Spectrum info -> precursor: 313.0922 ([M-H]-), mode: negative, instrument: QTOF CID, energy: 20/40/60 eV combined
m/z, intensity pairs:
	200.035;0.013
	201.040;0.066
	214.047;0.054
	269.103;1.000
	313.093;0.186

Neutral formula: C13H13F3N4O2. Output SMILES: O=C(O)C1CCCN(c2nccn3nc(C(F)(F)F)cc23)C1.
